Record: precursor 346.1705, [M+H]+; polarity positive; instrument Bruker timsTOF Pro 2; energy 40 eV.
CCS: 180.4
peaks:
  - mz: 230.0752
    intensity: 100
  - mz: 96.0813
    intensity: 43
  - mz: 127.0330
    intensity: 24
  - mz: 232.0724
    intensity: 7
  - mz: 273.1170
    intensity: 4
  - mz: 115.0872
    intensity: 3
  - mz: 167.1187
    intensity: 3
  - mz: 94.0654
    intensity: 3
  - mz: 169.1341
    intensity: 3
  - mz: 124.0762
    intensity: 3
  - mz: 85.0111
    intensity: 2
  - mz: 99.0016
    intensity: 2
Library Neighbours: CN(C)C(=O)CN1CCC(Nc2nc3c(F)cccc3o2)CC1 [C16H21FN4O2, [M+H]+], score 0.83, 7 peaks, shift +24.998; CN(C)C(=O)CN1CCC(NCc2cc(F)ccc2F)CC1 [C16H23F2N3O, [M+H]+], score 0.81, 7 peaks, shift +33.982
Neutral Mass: 345.1623
Candidate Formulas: C12H26F2N3O4P (+0.9 ppm), C18H29Cl2NO (+1.7 ppm), C17H23N5OS (+2.6 ppm), C14H29F2NO2S2 (+7.1 ppm), C12H28ClN3O6 (-10.0 ppm); 46 CHNOPSFCl formulas within 10 ppm
Formula: C17H23N5OS
Precursor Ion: C17H24N5OS+
Groups: amide; tertiary amine; benzene ring; piperidine
Smiles: CN(C)C(=O)CN1CCC(Nc2nc(-c3ccccc3)ns2)CC1
